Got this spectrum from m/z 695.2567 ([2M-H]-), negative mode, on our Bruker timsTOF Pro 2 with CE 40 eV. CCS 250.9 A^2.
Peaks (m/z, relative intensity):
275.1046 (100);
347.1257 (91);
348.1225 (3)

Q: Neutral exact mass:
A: 348.1321
Q: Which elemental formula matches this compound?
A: C17H20N2O6
Q: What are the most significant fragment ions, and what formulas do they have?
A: 347.1257 C17H19N2O6-; 275.1046 C14H15N2O4-
Q: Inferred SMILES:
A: O=C(O)CCN(C(=O)c1ccc2c(c1)OCC(=O)N2)C1CCOCC1
Q: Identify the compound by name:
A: 3-[N-(oxan-4-yl)-1-(3-oxo-3,4-dihydro-2H-1,4-benzoxazin-7-yl)formamido]propanoic acid
